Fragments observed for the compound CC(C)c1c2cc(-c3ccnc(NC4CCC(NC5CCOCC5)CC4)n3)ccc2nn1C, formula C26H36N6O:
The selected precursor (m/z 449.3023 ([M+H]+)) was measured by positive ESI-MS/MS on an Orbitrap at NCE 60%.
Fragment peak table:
strong (>30%): 81.0697 226.1089 268.1558
medium (5-30%): 67.0541 79.0541 110.0963 182.1540 253.1323 348.2181
weak (<5%): 55.0542 57.0698 85.0647 98.0963 252.1246 306.1716
